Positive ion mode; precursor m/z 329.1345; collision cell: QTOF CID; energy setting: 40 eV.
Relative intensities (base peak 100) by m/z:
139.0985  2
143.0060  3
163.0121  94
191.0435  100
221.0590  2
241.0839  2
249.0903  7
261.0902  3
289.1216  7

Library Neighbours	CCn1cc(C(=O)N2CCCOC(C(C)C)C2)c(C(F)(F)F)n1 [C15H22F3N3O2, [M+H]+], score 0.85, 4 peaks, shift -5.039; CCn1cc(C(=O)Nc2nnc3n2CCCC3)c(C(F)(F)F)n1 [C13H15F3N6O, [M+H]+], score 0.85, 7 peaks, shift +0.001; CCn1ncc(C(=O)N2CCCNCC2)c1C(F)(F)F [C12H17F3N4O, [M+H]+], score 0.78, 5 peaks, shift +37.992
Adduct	[M+H]+
Formula	C13H15F3N6O
Fragments	249.0903 C10H10FN6O+, 191.0435 C7H6F3N2O+, 163.0121 C5H2F3N2O+
Smiles	CCn1cc(C(=O)Nc2nnc(C)n2C2CC2)c(C(F)(F)F)n1
